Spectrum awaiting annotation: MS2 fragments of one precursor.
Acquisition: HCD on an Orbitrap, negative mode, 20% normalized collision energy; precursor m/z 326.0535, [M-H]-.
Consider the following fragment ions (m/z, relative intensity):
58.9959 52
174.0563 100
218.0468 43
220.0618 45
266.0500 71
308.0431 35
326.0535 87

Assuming [M-H]-, what neutral mass results? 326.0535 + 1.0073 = 327.0608 Da.
5 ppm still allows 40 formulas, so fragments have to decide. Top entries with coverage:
C14H15ClFN3OS -0.2 ppm, 88%
C13H15FN3O2PS +0.3 ppm, 88%
C14H17NO4S2 +2.7 ppm, 100%
Unlike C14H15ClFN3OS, C14H17NO4S2 can explain m/z 218.0468, namely as C11H8NO4-.
Fragment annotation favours C14H17NO4S2, with a +2.7 ppm error and RDBE of 7.
Annotated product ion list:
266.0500 C12H12NO4S-, loss of C2H4S
220.0618 C11H10NO4-, loss of C3H6S2
218.0468 C11H8NO4-, loss of C3H8S2
174.0563 C10H8NO2-, loss of C4H8O2S2
58.9959 C2H3S-, loss of C12H13NO4S
Structure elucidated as O=C(NCC1(O)CSCCSC1)c1ccc2c(c1)OCO2; its formula is C14H17NO4S2.
